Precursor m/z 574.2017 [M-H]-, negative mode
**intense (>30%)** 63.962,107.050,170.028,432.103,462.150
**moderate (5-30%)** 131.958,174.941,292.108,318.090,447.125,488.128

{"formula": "C31H33N3O6S", "groups": "amide; methoxy; sulfonamide; carbamate; benzene ring; indole", "smiles": "COc1cc(C(=O)NS(=O)(=O)c2ccccc2C)ccc1Cc1cn(C)c2ccc(NC(=O)OC3CCCC3)cc12", "name": "zafirlukast", "instrument": "Orbitrap ID-X", "collision_energy": "NCE 45%"}
